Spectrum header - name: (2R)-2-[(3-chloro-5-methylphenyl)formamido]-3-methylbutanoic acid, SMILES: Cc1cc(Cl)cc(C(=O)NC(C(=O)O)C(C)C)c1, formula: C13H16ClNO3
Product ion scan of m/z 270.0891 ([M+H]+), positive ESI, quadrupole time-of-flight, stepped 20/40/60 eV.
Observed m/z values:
strong (>30%): 125.0162 153.0115
medium (5-30%): 89.0393 99.0003 224.0844
